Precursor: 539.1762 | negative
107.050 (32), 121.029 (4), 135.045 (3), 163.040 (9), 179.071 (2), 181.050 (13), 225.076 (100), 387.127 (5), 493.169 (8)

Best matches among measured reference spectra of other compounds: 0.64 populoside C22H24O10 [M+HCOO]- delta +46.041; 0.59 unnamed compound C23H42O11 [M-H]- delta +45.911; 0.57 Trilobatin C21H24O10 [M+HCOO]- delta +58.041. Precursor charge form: [M+HCOO]-. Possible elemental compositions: C21H28ClFN8OS (+0.1 ppm), C14H28F2N6O11 (-0.8 ppm), C19H24F2N10O2S (+1.5 ppm), C24H30O11 (-1.6 ppm), C23H28F2N4O4S (-3.9 ppm); 178 CHNOPSFCl formulas within 5 ppm. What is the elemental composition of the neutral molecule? C24H30O11. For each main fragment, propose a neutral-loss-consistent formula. 225.076 C11H13O5-, 181.050 C9H9O4-, 107.050 C7H7O-. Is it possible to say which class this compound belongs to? Organic oxygen compounds > Organooxygen compounds > Carbohydrates and carbohydrate conjugates. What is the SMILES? O1C(CO)C(O)C(O)C(O)C1Oc1ccc(COC(=O)C(O)(Cc2ccc(O)cc2)C(C)O)cc1. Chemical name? challenge-204. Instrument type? Orbitrap ID-X. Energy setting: NCE 15/20/60 merged.
